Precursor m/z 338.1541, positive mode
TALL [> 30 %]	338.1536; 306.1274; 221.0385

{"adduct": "[M+H]+", "formula": "C16H23N3O3S", "fragments": "306.1274 C15H20N3O2S+, 221.0385 C10H9N2O2S+", "groups": "amide, methoxy, thiazole", "smiles": "CCC(C)(CNC(=O)c1sc(-c2c(C)noc2C)nc1C)OC", "instrument": "Bruker timsTOF Pro 2", "collision_energy": "20 eV", "ccs": "186.1"}
